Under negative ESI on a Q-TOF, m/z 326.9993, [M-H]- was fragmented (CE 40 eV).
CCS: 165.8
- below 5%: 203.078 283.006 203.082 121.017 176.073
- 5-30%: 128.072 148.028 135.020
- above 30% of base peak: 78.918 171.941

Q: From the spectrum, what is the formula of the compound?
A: C12H13BrN2O4
Q: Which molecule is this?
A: 1-(5-bromo-6-oxo-1,6-dihydropyridine-3-carbonyl)-3-methylpyrrolidine-3-carboxylic acid
Q: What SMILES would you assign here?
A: C1(C)(C(=O)O)CCN(C(=O)c2c[nH]c(=O)c(Br)c2)C1
